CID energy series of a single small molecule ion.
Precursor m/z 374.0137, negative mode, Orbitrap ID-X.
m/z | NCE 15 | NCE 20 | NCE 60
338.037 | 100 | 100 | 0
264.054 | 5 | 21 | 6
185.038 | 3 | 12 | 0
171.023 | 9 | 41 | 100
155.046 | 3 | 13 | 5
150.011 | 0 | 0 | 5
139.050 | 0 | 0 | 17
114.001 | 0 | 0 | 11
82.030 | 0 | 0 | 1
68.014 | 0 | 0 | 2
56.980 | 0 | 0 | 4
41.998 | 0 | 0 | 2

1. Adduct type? [M+Cl]-
2. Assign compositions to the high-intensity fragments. 338.037 C14H13ClN3O3S-, 185.038 C7H9N2O2S-
3. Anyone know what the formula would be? C14H14ClN3O3S
4. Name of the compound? N-(4-chlorophenyl)-2-[(1,3-dimethyl-2,6-dioxo-1,2,3,6-tetrahydro-4-pyrimidinyl)sulfanyl]acetamide
5. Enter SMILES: Cn1c(SCC(=O)Nc2ccc(Cl)cc2)cc(=O)n(C)c1=O
